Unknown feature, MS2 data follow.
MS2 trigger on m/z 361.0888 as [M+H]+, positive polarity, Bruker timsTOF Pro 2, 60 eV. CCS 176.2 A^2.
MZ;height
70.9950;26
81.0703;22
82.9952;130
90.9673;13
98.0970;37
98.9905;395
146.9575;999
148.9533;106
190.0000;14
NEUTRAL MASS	360.0814
PRECURSOR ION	C14H21N2O5S2+
FRAGMENTS	146.9575 C4H3O2S2+, 98.0970 C6H12N+, 82.9952 C4H3S+
FORMULA	C14H20N2O5S2
RDBE	6
GROUPS	carboxylic acid, amide, sulfonamide, thiophene
SMILES	CN(CC(=O)NC1(C(=O)O)CCCCC1)S(=O)(=O)c1cccs1
